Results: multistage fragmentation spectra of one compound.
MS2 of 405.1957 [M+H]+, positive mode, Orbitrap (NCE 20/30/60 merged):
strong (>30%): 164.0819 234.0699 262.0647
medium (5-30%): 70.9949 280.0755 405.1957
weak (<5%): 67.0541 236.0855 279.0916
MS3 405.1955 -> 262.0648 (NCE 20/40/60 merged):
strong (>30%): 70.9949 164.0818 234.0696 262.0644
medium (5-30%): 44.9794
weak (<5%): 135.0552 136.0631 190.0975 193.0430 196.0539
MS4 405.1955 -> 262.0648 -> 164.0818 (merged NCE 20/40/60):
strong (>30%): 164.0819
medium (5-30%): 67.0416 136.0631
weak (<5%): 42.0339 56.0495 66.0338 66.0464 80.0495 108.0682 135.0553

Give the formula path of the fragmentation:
C20H29N4O3S+ -(C8H17NO)-> C12H12N3O2S+
Assigned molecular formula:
C20H28N4O3S
Structure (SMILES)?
c1(-c2c(C)c(C)nn(C)c2=O)nc(C)c(C(=O)NCC(O)C2CCCCC2)s1
